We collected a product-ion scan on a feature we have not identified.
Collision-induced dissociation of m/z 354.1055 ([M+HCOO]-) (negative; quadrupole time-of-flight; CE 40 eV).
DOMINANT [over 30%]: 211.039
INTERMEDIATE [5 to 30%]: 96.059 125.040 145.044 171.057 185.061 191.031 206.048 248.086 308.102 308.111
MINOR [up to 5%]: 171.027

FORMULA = C15H14F3N3O
GROUPS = amide; benzene ring; pyrazole; trifluoromethyl
SMILES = Cn1cc(NC(=O)C2CC2c2ccccc2C(F)(F)F)cn1
